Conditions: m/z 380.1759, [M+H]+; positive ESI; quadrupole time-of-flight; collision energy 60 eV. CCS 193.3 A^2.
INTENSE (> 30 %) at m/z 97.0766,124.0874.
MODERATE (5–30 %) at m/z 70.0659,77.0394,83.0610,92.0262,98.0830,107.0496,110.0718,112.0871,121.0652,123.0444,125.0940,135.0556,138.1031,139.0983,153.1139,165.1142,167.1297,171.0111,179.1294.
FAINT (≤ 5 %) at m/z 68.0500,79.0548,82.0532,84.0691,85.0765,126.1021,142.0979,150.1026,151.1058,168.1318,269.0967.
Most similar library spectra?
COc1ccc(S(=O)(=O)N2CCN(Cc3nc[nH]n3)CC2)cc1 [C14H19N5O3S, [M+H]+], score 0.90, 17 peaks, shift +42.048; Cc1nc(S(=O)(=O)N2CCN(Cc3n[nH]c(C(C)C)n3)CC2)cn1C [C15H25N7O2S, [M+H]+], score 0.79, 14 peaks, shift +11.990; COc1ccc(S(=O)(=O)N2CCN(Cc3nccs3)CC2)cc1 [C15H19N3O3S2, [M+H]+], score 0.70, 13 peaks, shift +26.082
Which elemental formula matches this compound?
C17H25N5O3S
Which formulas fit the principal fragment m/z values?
171.0111 C7H7O3S+; 167.1297 C8H15N4+; 153.1139 C7H13N4+; 138.1031 C7H12N3+; 124.0874 C6H10N3+; 107.0496 C7H7O+; 97.0766 C5H9N2+; 77.0394 C6H5+
Structurally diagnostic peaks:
77.0394 = phenyl
Translate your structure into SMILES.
COc1ccc(S(=O)(=O)N2CCN(Cc3n[nH]c(C(C)C)n3)CC2)cc1
